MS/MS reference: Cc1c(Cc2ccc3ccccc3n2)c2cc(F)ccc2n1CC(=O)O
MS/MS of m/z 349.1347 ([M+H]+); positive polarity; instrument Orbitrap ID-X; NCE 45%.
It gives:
mz=142.065 intensity=3 assignment=C10H8N+;
mz=143.073 intensity=3 assignment=C10H9N+;
mz=148.056 intensity=3 assignment=C9H7FN+;
mz=156.081 intensity=5 assignment=C11H10N+;
mz=160.076 intensity=11 assignment=C10H10NO+;
mz=162.072 intensity=100 assignment=C10H9FN+;
mz=178.067 intensity=19 assignment=C10H9FNO+;
mz=206.062 intensity=13 assignment=C11H9FNO2+;
mz=305.146 intensity=3 assignment=C20H18FN2+
